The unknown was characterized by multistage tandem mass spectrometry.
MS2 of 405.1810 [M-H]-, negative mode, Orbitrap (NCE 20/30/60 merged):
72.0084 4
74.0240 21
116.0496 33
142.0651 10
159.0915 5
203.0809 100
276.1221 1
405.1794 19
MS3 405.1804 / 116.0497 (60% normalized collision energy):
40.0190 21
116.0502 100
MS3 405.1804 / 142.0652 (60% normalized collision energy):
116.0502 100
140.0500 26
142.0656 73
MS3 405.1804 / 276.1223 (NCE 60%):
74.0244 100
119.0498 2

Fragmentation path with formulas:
C24H25N2O4-, minus C16H19NO4 gives C8H6N-
C24H25N2O4-, minus C14H17NO4 gives C10H8N-
C24H25N2O4-, minus C9H7N gives C15H18NO4-
What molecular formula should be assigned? C24H26N2O4. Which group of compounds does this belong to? Organic acids and derivatives / Carboxylic acids and derivatives. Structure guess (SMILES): CC1(C)CCc2cc(CC(=O)NC(Cc3c[nH]c4ccccc34)C(=O)O)ccc2O1.
